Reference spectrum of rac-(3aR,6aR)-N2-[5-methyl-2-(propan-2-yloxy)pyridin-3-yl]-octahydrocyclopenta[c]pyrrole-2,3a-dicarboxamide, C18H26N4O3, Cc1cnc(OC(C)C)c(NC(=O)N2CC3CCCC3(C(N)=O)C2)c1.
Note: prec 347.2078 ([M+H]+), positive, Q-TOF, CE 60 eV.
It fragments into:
large [> 30 %]: 110.0967 [C7H12N+] 151.0505 [C7H7N2O2+]
medium [5–30 %]: 78.0343 [C5H4N+] 79.0548 [C6H7+] 81.0703 [C6H9+] 93.0703 [C7H9+] 95.0609 [C5H7N2+] 105.0452 [C6H5N2+] 123.0555 [C6H7N2O+] 133.0399 [C7H5N2O+] 138.0917 [C8H12NO+]
small [≤ 5 %]: 77.0390 [C6H5+] 91.0547 [C7H7+] 155.1183 [C8H15N2O+]
Collision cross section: 185.6
